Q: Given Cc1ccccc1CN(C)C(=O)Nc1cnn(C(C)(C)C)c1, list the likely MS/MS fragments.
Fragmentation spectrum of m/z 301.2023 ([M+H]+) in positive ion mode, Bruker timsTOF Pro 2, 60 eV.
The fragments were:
above 30% of base peak: [105.0707 [C8H9+], 110.0356 [C4H4N3O+]]
5-30%: [77.0396 [C6H5+], 79.0554 [C6H7+], 103.0550 [C8H7+], 82.0410 [C3H4N3+]]
CCS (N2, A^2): 178.2
